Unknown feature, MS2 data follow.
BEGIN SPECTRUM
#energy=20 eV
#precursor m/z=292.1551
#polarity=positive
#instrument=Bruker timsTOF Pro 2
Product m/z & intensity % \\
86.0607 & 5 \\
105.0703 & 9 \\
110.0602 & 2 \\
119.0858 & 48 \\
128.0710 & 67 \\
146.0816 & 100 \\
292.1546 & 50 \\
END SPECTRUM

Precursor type [M+H]+; M(neutral) = 292.1551 - 1.0073 = 291.1478 Da.
Formula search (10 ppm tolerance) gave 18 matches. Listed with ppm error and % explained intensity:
C13H22FNO5 -1.3 ppm, 75%
C16H21NO4 +2.6 ppm, 100%
C10H22N5O3P +6.2 ppm, 100%
C9H18FN7O3 +7.9 ppm, 100%
Tied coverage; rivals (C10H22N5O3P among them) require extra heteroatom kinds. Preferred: C16H21NO4, +2.6 ppm, RDBE 7.
Peak-by-peak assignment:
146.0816 C6H12NO3+, loss of C10H10O
128.0710 C6H10NO2+, loss of C10H12O2
119.0858 C9H11+, loss of C7H11NO4
105.0703 C8H9+, loss of C8H13NO4
86.0607 C4H8NO+, loss of C12H14O3
Taken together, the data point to Cc1cccc(CCC(=O)N2CCOC(CC(=O)O)C2)c1 (C16H21NO4).
